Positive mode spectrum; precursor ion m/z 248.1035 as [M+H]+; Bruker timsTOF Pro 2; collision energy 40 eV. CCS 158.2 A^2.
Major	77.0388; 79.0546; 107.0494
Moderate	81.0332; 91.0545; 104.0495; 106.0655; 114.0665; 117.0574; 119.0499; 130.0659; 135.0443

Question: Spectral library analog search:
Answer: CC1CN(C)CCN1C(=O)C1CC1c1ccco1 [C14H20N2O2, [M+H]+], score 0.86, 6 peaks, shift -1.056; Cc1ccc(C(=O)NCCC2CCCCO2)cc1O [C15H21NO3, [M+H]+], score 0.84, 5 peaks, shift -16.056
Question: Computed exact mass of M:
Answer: 247.0957
Question: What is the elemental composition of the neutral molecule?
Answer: C12H13N3O3
Question: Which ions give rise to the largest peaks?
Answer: 107.0494 C7H7O+, 79.0546 C6H7+, 77.0388 C6H5+
Question: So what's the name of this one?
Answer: 2-{5-[2-(furan-2-yl)cyclopropyl]-1,2,4-oxadiazol-3-yl}-N-methylacetamide
Question: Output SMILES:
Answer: CNC(=O)Cc1noc(C2CC2c2ccco2)n1
